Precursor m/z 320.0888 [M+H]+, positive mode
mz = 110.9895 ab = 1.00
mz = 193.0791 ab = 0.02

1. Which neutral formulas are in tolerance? C15H17N3OS2 (+0.7 ppm), C15H9N7O2 (-0.8 ppm), C14H13N3O6 (+3.4 ppm); 32 CHNOPSFCl formulas within 5 ppm
2. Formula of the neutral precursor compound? C15H17N3OS2
3. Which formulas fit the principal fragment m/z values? 110.9895 C5H3OS+
4. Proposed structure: C1CC1c1nnc(C2CCN(C(=O)c3cccs3)CC2)s1
5. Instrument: Orbitrap ID-X
6. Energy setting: 60% (normalized)
